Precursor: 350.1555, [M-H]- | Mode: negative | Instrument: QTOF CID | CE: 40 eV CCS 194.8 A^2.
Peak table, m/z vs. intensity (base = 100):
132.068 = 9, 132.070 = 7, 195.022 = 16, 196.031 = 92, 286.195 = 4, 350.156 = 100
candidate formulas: C10H25N9OS2 (+1.2 ppm), C17H25N3O3S (+3.2 ppm), C12H26ClN7OS (+5.6 ppm), C14H23F2N3O5 (+6.3 ppm); 47 CHNOPSFCl formulas within 10 ppm
formula: C17H25N3O3S
fragments: 196.031 C8H8N2O2S-; 195.022 C8H7N2O2S-; 132.070 C8H8N2-
groups: amide, tertiary amine, sulfonamide, benzene ring, piperidine
smiles: CCC1CCCCN1CC(=O)N1CCc2cc(S(N)(=O)=O)ccc21
